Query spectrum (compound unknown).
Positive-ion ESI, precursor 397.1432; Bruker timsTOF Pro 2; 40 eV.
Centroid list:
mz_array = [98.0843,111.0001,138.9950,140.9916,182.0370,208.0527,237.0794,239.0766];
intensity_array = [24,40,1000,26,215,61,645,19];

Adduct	[M+H]+
Precursor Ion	C21H22ClN4O2+
Formula	C21H21ClN4O2
Rdbe	13
Groups	amide; tertiary amine; benzene ring; piperazine; pyrimidine; aryl chloride
Smiles	Cn1c(CN2CCN(C(=O)c3ccc(Cl)cc3)CC2)nc2ccccc2c1=O
